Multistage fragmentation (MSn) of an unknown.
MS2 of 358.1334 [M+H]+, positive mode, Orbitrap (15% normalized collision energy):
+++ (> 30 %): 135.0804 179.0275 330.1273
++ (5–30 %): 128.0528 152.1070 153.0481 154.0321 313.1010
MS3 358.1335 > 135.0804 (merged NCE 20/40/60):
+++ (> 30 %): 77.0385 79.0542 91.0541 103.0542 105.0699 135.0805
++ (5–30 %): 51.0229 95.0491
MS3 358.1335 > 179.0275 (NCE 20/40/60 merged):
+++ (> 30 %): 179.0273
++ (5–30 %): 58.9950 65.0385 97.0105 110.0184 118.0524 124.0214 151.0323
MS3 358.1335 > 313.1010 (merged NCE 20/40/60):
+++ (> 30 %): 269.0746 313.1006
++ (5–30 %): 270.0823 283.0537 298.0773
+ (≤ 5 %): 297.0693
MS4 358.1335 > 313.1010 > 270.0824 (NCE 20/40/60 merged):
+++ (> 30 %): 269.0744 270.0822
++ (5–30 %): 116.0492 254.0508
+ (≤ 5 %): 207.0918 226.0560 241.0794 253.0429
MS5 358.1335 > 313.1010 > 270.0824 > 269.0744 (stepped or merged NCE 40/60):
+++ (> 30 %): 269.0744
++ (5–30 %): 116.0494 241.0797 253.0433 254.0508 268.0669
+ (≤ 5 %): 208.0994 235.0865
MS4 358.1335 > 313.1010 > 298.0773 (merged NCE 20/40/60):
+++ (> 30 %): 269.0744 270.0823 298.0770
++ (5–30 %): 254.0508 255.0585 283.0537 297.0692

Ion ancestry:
C17H20N5O2S+ -(C8H9N5OS)-> C9H11O+
Identify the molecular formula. C17H19N5O2S. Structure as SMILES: COc1ccc(CCNC(=O)c2c(-n3cnnn3)sc(C)c2C)cc1.
